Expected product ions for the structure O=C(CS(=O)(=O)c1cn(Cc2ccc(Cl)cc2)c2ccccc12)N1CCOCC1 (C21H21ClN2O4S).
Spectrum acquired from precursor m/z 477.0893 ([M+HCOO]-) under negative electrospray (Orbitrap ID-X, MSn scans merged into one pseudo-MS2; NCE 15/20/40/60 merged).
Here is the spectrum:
over 30%	44.9976 / 63.9622 [O2S-] / 78.9857 [CH3O2S-] / 155.0375 / 218.9991 / 344.0148 [C17H11ClNO3S-] / 431.0835 [C21H20ClN2O4S-]
5 to 30%	142.0659 / 238.0424 [C15H9ClN-] / 285.0017 / 316.0199 [C16H11ClNO2S-] / 318.0356 [C16H13ClNO2S-]
